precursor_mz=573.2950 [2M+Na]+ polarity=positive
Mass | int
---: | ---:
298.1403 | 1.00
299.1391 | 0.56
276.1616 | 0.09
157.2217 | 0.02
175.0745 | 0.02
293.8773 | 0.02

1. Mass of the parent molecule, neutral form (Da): 275.1521
2. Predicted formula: C16H21NO3
3. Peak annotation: 298.1403 C16H21NNaO3+
4. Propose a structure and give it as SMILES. c12ccccc1CCC(C(=O)NC(C)C(C)C(=O)O)C2
5. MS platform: Bruker timsTOF Pro 2
6. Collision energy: 40 eV
7. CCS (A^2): 219.4
